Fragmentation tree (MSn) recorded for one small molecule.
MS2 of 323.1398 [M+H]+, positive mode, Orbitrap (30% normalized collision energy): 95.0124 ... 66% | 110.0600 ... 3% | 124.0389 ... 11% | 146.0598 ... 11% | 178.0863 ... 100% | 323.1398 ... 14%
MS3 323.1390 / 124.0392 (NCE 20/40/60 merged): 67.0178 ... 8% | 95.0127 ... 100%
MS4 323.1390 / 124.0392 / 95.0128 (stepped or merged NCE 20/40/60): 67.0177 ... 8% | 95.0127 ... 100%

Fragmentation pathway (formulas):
C19H19N2O3+, minus C13H13NO gives C6H6NO2+, minus CH3N gives C5H3O2+
Elemental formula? C19H18N2O3
Tentative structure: O=C(c1ccoc1)N1CCC(Oc2cccc3cccnc23)CC1
